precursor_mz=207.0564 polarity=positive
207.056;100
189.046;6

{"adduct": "[M+H]+", "formula": "C10H7FN2O2", "fragments": "189.046 C10H6FN2O+", "neutral_losses": "H2O (water) to 189.046", "name": "5-(4-fluorophenyl)-1H-pyrazole-3-carboxylic acid", "smiles": "O=C(O)c1cc(-c2ccc(F)cc2)n[nH]1", "instrument": "Orbitrap ID-X", "collision_energy": "NCE 20"}
